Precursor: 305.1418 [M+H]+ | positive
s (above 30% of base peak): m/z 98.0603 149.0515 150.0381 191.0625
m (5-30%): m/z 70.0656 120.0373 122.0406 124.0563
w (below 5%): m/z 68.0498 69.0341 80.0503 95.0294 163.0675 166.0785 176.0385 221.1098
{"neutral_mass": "304.1336", "candidate_formulas": "C15H17FN4O2 (+3.2 ppm), C18H16N4O (+6.9 ppm), C12H23F3O3S (+8.3 ppm); 34 CHNOPSFCl formulas within 10 ppm", "formula": "C15H17FN4O2", "precursor_ion": "C15H18FN4O2+", "fragments": "191.0625 C10H8FN2O+, 176.0385 C9H5FN2O+, 149.0515 C8H6FN2+, 124.0563 C7H7FN+, 122.0406 C7H5FN+, 98.0603 C5H8NO+, 95.0294 C6H4F+, 70.0656 C4H8N+", "diagnostic_ions": "70.0656 = pyrrolinium (proline/pyrrolidine immonium)", "smiles": "Cc1nc(C(NC(=O)C2CCNC2)c2ccccc2F)no1", "name": "N-[(2-fluorophenyl)(5-methyl-1,2,4-oxadiazol-3-yl)methyl]pyrrolidine-3-carboxamide", "instrument": "Bruker timsTOF Pro 2", "collision_energy": "40 eV", "ccs": "175.7"}
